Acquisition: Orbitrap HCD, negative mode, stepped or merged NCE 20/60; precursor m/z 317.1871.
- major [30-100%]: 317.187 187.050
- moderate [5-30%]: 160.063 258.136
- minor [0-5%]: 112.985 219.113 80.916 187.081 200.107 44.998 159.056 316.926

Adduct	[M-H]-
Fragments	258.136 C15H18N2O2-, 187.050 C10H7N2O2-, 160.063 C9H8N2O-
Formula	C18H26N2O3
Smiles	COCCN1C(=O)CCc2cc(NC(=O)CC(C)(C)C)ccc21
Name	N-[1-(2-METHOXYETHYL)-2-OXO-1,2,3,4-TETRAHYDROQUINOLIN-6-YL]-3,3-DIMETHYLBUTANAMIDE
